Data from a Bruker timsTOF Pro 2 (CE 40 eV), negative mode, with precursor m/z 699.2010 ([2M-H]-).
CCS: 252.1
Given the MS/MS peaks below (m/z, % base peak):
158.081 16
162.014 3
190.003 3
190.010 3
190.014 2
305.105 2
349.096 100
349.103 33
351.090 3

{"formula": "C17H19ClN2O4", "fragments": "349.096 C17H18ClN2O4-, 158.081 C7H12NO3-", "groups": "carboxylic acid, amide, benzene ring, indole, aryl chloride", "smiles": "[nH]1cc(CC(=O)NC(C(=O)O)C2CCCOC2)c2cc(Cl)ccc12"}
